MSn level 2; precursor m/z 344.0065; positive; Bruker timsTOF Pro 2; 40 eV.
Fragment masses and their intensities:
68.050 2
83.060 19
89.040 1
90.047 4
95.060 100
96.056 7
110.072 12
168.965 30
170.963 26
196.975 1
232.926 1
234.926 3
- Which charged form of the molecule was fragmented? [M+H]+
- State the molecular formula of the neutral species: C12H14BrN3O2S
- Can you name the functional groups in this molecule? sulfonamide, benzene ring, pyrazole, aryl bromide
- What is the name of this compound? 3-bromo-5-methyl-N-[(1-methyl-1H-pyrazol-4-yl)methyl]benzene-1-sulfonamide
- Give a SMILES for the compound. Cc1cc(Br)cc(S(=O)(=O)NCc2cnn(C)c2)c1
